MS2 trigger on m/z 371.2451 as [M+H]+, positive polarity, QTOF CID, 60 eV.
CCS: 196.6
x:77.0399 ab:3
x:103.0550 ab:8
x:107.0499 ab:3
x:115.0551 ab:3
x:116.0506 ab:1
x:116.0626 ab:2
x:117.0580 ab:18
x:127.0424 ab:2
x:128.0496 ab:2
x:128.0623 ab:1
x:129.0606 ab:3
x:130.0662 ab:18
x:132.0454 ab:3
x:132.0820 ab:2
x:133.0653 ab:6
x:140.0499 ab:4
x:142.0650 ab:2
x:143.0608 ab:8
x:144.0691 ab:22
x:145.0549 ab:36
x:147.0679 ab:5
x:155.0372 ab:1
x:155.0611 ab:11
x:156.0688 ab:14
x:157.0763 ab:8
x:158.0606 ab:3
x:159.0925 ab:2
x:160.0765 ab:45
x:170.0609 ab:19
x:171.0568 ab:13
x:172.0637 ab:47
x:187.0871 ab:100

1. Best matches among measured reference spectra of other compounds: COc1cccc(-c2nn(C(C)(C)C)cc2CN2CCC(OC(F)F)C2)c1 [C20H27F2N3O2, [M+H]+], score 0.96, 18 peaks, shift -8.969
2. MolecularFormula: C21H30N4O2
3. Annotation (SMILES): COc1cccc(-c2nn(C(C)(C)C)cc2CN2CCC(CC(N)=O)C2)c1
